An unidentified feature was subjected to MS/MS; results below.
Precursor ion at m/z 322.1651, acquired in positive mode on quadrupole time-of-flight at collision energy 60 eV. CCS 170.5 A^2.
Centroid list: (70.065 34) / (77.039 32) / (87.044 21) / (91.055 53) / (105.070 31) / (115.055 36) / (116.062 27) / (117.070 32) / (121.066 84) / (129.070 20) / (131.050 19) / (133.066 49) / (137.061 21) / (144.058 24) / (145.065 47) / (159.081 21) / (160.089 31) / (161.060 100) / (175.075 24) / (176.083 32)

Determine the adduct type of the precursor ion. [M+H]+
Molecular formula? C17H23NO5
Structure, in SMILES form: COc1ccc(C2CCCN2C(=O)C2COCCO2)c(OC)c1
